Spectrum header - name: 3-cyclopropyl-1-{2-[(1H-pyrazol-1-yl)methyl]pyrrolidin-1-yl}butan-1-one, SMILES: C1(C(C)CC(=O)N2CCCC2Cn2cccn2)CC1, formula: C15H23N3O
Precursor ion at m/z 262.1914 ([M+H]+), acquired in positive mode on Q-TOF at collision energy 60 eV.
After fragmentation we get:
strong (>30%): 84.0808
medium (5-30%): 69.0701 82.0651 126.0917
weak (<5%): 67.0543 68.0496
